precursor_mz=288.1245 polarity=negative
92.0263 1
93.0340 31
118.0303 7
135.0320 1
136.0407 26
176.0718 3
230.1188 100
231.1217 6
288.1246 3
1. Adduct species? [M-H]-
2. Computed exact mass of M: 289.1314
3. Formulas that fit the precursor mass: C16H19NO4 (+1.3 ppm), C13H20FNO5 (-2.7 ppm), C6H18ClF2N9 (-8.3 ppm); 22 CHNOPSFCl formulas within 10 ppm
4. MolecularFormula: C16H19NO4
5. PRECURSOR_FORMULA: C16H18NO4-
6. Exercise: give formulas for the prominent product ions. 230.1188 C14H16NO2-, 136.0407 C7H6NO2-, 118.0303 C7H4NO-, 93.0340 C6H5O-
7. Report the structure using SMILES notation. CC1(NC(=O)c2ccc(OCC(=O)O)cc2)CC=CCC1
8. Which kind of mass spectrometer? Bruker timsTOF Pro 2
9. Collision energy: stepped 20/40/60 eV
10. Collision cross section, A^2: 185.3
